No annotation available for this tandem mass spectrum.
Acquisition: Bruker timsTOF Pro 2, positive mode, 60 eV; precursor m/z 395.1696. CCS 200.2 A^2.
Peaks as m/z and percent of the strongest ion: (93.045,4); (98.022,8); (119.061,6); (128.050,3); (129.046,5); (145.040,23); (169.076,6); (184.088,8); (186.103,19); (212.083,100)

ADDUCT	[M+H]+
FORMULA	C19H21F3N4O2
SMILES	N(C(=O)NC(CC1CCCO1)C(F)(F)F)c1ccc(-c2nccc(C)n2)cc1
